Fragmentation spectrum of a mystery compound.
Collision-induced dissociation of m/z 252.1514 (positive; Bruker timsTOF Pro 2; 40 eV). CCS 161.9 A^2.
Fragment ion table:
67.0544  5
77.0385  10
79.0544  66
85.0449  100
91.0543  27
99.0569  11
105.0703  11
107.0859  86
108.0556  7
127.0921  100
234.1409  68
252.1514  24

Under [M+H]+, neutral M equals 252.1514 - 1.0073 = 251.1441 Da.
8 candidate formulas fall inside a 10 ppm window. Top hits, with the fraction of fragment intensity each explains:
C10H19F2N3O2 -1.6 ppm, 58%
C13H18FN3O +2.9 ppm, 100%
C11H23FNO2P -3.7 ppm, 56%
C16H17N3 +7.5 ppm, 43%
C6H15F2N9 +9.1 ppm, 60%
Assigning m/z 127.0921 as C8H12F+ works for C13H18FN3O; the same peak has no subformula in C6H15F2N9.
The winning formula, C13H18FN3O, shows a +2.9 ppm deviation and RDBE 6.
My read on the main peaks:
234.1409 C13H17FN3+, loss of water (H2O)
127.0921 C8H12F+, loss of C5H7N3O
107.0859 C8H11+, loss of C5H8FN3O
105.0703 C8H9+, loss of C5H10FN3O
91.0543 C7H7+, loss of C6H12FN3O
85.0449 C5H6F+, loss of C8H13N3O
79.0544 C6H7+, loss of C7H12FN3O
Here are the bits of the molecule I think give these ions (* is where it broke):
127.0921 *C12CCC(F)(CC1)CC2
107.0859 *C12CCC(*)(CC1)CC2
105.0703 *C12CCC(*)(CC1)CC2
The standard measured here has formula C13H18FN3O and structure Cc1cc(NC(=O)C23CCC(F)(CC2)CC3)[nH]n1.
